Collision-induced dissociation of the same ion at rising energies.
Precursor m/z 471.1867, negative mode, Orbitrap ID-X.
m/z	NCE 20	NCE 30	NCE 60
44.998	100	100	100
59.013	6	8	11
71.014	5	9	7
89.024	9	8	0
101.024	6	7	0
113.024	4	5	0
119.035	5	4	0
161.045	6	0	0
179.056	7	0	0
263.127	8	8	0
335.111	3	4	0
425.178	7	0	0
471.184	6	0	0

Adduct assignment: [M+HCOO]-. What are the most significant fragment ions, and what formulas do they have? 59.013 C2H3O2-, 44.998 CHO2-. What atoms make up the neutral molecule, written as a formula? C21H30O9. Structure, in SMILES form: C=C1C(=O)OC2C1CCC(C)(O)C1CC(OC3OC(CO)C(O)C(O)C3O)C(=C)C21.
